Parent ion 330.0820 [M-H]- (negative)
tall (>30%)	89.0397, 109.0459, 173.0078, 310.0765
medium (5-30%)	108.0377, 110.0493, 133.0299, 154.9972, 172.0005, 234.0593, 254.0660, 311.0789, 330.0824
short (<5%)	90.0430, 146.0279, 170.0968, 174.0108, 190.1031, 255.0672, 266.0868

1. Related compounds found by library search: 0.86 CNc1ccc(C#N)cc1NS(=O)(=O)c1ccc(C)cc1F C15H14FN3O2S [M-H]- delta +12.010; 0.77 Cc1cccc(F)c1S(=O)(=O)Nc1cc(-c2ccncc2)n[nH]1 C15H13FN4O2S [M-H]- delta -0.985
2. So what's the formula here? C14H18FNO5S
3. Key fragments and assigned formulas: 310.0765 C14H16NO5S-; 254.0660 C12H13FNO2S-; 173.0078 C7H6FO2S-; 172.0005 C7H5FO2S-; 154.9972 C7H4FOS-; 109.0459 C7H6F-; 108.0377 C7H5F-; 89.0397 C7H5-
4. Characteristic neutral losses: FH (hydrogen fluoride) to 310.0765
5. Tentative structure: O=S(=O)(c1cccc(C)c1F)N1CCCC1(COC)C(=O)O
6. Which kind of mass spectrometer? Bruker timsTOF Pro 2
7. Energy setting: stepped 20/40/60 eV
8. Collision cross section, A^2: 166.2
